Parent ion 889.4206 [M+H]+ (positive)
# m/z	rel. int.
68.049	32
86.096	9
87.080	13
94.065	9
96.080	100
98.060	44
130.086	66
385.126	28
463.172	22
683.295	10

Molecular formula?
C49H54F2N8O6
Peak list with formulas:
683.295 C41H37F2N6O2+; 130.086 C6H12NO2+; 86.096 C5H12N+
MS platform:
Orbitrap ID-X
Collision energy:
NCE 60
